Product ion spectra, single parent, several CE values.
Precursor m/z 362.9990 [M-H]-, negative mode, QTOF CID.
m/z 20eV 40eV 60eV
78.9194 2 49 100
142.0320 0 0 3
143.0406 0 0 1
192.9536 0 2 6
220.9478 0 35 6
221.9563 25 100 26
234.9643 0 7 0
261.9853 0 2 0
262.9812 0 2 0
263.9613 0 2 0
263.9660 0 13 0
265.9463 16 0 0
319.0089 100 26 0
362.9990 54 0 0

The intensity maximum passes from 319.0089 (C14H12BrN2O2-) at low energy to 78.9194 (Br-) at high energy.
Which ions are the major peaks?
319.0089 C14H12BrN2O2-, 221.9563 C9H5BrNO-, 78.9194 Br-
Identify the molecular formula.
C15H13BrN2O4
Resolved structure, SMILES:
O=C(O)CN(C(=O)c1cc(=O)c2cc(Br)ccc2[nH]1)C1CC1
